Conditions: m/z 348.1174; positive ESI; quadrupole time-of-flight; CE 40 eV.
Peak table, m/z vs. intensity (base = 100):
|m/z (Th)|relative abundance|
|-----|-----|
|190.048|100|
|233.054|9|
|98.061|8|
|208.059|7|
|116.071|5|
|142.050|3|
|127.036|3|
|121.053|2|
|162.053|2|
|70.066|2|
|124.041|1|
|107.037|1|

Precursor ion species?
[M+H]+
Mass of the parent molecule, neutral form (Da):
347.1093
Looking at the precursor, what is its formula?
C14H17F3N3O4+
Fragment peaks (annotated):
233.054 C9H8F3N2O2+; 190.048 C8H7F3NO+; 116.071 C5H10NO2+; 98.061 C5H8NO+
m/z 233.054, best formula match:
C9H8F3N2O2+
Which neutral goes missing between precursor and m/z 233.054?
C5H9NO2
Neutral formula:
C14H16F3N3O4
Number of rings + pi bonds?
7
Which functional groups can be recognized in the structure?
carboxylic acid; urea; pyridine; pyrrolidine; trifluoromethyl
Q: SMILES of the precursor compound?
O=C(O)C1CCN(C(=O)NCc2cccc(OCC(F)(F)F)n2)C1
What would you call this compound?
1-({[6-(2,2,2-trifluoroethoxy)pyridin-2-yl]methyl}carbamoyl)pyrrolidine-3-carboxylic acid
